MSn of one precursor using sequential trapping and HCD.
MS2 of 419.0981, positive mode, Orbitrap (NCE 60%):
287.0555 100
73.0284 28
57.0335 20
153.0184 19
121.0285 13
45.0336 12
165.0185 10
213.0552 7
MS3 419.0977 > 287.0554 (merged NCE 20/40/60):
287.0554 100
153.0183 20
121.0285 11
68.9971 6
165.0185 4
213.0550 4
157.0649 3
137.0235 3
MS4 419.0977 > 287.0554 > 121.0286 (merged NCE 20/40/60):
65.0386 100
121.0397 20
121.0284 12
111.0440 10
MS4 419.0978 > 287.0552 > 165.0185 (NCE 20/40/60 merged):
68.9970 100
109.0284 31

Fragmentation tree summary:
C20H19O10+ -(C5H8O4)-> C15H11O6+ -(C7H6O2)-> C8H5O4+
What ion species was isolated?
[M+H]+
Suggest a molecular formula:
C20H18O10
What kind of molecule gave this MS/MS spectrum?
Flavonoids / Flavonoid glycosides
Output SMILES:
O=c1c(OC2OCC(O)C(O)C2O)c(-c2ccc(O)cc2)oc2cc(O)cc(O)c12
Reported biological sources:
Rosa gallica, Rosa chinensis
